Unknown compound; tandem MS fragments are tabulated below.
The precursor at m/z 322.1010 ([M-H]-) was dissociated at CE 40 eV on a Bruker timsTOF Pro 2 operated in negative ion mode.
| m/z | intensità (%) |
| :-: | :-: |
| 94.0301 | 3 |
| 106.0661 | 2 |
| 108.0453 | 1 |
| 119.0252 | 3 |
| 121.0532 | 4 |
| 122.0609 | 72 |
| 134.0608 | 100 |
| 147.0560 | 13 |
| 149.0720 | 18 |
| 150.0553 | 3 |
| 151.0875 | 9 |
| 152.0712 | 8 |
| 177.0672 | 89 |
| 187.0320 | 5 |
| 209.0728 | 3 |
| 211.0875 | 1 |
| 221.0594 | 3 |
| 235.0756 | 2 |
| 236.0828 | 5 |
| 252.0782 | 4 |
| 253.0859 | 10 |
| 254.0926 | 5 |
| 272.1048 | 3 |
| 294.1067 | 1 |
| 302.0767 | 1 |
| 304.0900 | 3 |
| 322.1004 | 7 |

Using [M-H]-, the arithmetic 322.1010 + 1.0073 gives 323.1083 Da for M.
Of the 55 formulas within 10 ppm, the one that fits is C15H15F2N3O3 (+0.4 ppm, RDBE 9).
Identify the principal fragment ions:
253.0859 C14H11N3O2-, loss of CH3F2O
177.0672 C9H9N2O2-, loss of C6H5F2NO
151.0875 C8H11N2O-, loss of C7H3F2NO2
149.0720 C8H9N2O-, loss of C7H5F2NO2
147.0560 C8H7N2O-, loss of C7H7F2NO2
134.0608 C8H8NO-, loss of C7H6F2N2O2
122.0609 C7H8NO-, loss of C8H6F2N2O2
Fragmentation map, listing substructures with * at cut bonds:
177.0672 *C(=O)NCc1[nH]cc(C)c(=O)c1C
151.0875 *NCc1[nH]cc(C)c(=O)c1C
149.0720 *NCc1[nH]cc(C)c(=O)c1C
134.0608 *Cc1[nH]cc(C)c(=O)c1C
It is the C15H15F2N3O3 compound drawn as Cc1c[nH]c(CNC(=O)c2ccc(OC(F)F)cn2)c(C)c1=O.
